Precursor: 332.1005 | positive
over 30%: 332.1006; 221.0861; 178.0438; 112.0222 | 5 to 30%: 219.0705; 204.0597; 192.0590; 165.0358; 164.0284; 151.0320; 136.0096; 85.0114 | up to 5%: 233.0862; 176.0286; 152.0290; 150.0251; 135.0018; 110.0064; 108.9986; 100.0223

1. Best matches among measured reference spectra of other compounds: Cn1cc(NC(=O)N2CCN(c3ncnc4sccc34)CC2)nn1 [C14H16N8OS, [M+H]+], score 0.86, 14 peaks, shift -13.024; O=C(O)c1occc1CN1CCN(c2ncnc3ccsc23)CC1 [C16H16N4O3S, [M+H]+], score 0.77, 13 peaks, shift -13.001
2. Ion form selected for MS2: [M+H]+
3. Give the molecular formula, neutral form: C15H17N5S2
4. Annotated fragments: 221.0861 C10H13N4S+; 219.0705 C10H11N4S+; 204.0597 C10H10N3S+; 178.0438 C8H8N3S+; 165.0358 C7H7N3S+; 164.0284 C7H6N3S+; 136.0096 C6H4N2S+; 112.0222 C5H6NS+
5. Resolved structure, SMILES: s1ccc2c(N3CCN(Cc4scnc4C)CC3)ncnc12
6. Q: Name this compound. 1-[(4-methyl-1,3-thiazol-5-yl)methyl]-4-{thieno[2,3-d]pyrimidin-4-yl}piperazine
7. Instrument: Bruker timsTOF Pro 2
8. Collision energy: stepped 20/40/60 eV
9. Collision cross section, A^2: 182.0
